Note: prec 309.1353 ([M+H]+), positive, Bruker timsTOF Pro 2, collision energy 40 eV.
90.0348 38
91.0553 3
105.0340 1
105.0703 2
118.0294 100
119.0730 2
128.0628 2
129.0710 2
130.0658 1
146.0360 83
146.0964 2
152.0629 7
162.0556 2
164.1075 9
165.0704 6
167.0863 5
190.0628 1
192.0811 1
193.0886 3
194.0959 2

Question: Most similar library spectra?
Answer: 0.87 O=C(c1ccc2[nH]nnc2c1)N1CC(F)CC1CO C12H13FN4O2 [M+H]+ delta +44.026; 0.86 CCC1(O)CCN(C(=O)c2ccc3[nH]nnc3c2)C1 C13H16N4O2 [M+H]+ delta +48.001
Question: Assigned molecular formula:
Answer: C17H16N4O2
Question: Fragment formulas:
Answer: 164.1075 C10H14NO+, 146.0360 C7H4N3O+, 91.0553 C7H7+
Question: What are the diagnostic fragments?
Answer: 91.0553 = benzyl/tropylium
Question: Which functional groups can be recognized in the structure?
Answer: amide; benzene ring; morpholine
Question: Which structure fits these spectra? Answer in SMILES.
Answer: O=C(c1ccc2[nH]nnc2c1)N1CCOC(c2ccccc2)C1
